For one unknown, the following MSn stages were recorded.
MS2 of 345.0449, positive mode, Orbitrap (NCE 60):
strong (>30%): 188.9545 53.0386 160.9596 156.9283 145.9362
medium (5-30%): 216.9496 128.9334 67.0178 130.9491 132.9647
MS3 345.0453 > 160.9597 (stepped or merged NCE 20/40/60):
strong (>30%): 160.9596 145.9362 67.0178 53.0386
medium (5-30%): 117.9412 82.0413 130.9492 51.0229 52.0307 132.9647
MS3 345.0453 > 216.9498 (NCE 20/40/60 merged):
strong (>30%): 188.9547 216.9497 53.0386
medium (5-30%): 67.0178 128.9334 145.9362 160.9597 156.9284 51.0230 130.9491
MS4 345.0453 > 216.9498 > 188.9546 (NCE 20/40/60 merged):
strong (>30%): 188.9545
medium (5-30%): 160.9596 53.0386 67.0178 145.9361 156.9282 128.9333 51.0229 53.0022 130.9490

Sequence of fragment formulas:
C13H18BrN2O4+ -(C8H12N2O3)-> C5H6BrO+
C13H18BrN2O4+ -(C6H12N2O)-> C7H6BrO3+ -(CO)-> C6H6BrO2+
Q: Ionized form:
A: [M+H]+
Q: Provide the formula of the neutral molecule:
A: C13H17BrN2O4
Q: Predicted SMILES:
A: COC(=O)c1cc(Br)oc1CN1CCN(C(C)=O)CC1
